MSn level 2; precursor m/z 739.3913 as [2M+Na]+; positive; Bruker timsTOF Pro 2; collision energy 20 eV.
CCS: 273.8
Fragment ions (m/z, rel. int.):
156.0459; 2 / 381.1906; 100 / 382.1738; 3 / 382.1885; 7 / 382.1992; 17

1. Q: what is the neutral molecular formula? C19H26N4O3
2. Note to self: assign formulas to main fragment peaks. 381.1906 C19H26N4NaO3+
3. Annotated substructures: amide; lactam; primary amine; benzene ring; pyrrolidine
4. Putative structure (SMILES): CC(C)CC(NC(=O)CN)C(=O)N1CCC2(C1)C(=O)Nc1ccccc12
